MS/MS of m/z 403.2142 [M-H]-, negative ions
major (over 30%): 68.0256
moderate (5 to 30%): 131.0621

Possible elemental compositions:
C24H28N4O2 (+0.6 ppm), C13H34Cl2N8O2 (+8.2 ppm), C13H34ClFN8OS (-8.4 ppm), C19H34ClFN4S (+9.4 ppm); 78 CHNOPSFCl formulas within 10 ppm
What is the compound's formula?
C24H28N4O2
Structure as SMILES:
COc1ccc(C2(CNC(=O)c3ccccc3Cn3cncn3)CCCCC2)cc1
Which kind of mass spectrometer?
Bruker timsTOF Pro 2
Energy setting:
40 eV
Collision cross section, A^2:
203.6
